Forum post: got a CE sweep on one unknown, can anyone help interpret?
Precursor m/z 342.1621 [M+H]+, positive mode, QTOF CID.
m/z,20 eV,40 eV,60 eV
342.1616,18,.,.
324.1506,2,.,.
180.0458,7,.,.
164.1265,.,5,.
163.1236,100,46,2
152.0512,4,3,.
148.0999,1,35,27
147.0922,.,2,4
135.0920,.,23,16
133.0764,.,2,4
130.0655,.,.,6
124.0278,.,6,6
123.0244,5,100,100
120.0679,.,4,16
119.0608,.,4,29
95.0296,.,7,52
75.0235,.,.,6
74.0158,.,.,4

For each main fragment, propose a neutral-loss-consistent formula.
148.0999 C9H12N2+; 135.0920 C8H11N2+; 123.0244 C7H4FO+; 120.0679 C7H8N2+; 119.0608 C7H7N2+; 95.0296 C6H4F+
From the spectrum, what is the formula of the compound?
C19H20FN3O2
What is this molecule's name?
4-fluoro-N-[2-(5-methyl-2,3,4,5-tetrahydro-1H-1,5-benzodiazepin-1-yl)-2-oxoethyl]benzamide
Candidate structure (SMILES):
CN1CCCN(C(=O)CNC(=O)c2ccc(F)cc2)c2ccccc21
